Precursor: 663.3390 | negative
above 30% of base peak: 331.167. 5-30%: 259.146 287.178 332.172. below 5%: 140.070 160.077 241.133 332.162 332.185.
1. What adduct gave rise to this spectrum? [2M-H]-
2. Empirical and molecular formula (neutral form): C18H24N2O4
3. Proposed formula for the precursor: C36H47N4O8-
4. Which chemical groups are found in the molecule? carboxylic acid, amide, benzene ring
5. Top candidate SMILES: CCN(CC)C(=O)CCCC(=O)N1Cc2ccc(C(=O)O)cc2C1
6. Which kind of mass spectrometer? Bruker timsTOF Pro 2
7. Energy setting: 40 eV
8. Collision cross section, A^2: 258.7
